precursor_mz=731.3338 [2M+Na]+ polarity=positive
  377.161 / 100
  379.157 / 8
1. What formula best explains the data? C16H26N4O3S
2. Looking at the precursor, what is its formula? C32H52N8NaO6S2+
3. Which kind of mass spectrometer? Bruker timsTOF Pro 2
4. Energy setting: 20 eV
5. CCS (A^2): 271.1
